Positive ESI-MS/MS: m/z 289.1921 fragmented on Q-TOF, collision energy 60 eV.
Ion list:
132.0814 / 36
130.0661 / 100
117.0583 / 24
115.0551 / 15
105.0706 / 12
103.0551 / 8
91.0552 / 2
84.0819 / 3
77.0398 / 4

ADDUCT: [M+H]+
FORMULA: C17H24N2O2
SMILES: CCOCC1CCN(C(=O)C2Cc3ccccc3CN2)C1
